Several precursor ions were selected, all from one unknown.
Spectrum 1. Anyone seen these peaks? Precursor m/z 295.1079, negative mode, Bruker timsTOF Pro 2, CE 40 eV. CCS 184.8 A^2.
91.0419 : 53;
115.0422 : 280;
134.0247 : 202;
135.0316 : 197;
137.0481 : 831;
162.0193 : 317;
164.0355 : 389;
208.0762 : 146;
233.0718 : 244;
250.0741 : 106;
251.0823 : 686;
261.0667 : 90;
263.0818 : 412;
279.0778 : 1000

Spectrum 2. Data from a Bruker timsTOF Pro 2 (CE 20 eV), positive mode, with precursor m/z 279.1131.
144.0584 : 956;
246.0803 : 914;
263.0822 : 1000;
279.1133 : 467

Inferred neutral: 296.1152 from 295.1079 as [M-H]-, 296.1164 from 279.1131 as [M+H-H2O]+
1. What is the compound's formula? C17H16N2O3
2. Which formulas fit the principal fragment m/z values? from the [M-H]- precursor, 279.0778 C16H11N2O3-; 263.0818 C16H11N2O2-; 251.0823 C15H11N2O2-; 164.0355 C8H6NO3-; 137.0481 C7H7NO2-
3. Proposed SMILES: COc1ccc(NC(=O)c2cccc3cc[nH]c23)cc1CO
